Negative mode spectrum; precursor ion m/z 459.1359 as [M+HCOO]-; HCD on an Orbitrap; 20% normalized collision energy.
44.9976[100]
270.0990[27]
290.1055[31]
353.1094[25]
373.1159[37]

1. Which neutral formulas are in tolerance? C17H20F6N2O3 (-0.3 ppm), C21H18N8S (+0.4 ppm), C15H28FN2O6PS (-3.1 ppm); 91 CHNOPSFCl formulas within 5 ppm
2. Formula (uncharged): C17H20F6N2O3
3. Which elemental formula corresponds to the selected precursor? C18H21F6N2O5-
4. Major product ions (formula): 353.1094 C15H15F6N2O-, 270.0990 C13H13F3N2O-
5. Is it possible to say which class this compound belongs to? Benzoic acids and derivatives
6. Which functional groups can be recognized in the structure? amide; secondary amine; benzene ring; piperidine; trifluoromethyl
7. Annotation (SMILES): O=C(NCC1CCCCN1)c1cc(OCC(F)(F)F)ccc1OCC(F)(F)F
8. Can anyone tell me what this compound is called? flecainide
